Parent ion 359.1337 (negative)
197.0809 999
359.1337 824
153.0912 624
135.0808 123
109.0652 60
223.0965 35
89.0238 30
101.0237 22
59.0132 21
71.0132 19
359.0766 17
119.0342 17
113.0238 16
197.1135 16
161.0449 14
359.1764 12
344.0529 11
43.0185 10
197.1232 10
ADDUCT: [M-H]-
CANDIDATE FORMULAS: C17H25FO5S (+0.8 ppm), C16H24O9 (-2.9 ppm), C19H27Cl2FO (-3.7 ppm); 44 CHNOPSFCl formulas within 5 ppm
FORMULA: C16H24O9
CLASS: Lipids and lipid-like molecules > Prenol lipids > Terpene glycosides
SMILES: CC1CCC2C(C(=O)O)=COC(OC3OC(CO)C(O)C(O)C3O)C12
NAME: 8-Epideoxyloganic acid
REPORTED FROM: Argylia radiata, Nepeta cataria and 6 more
INSTRUMENT: Orbitrap ID-X
COLLISION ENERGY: 20% (normalized)
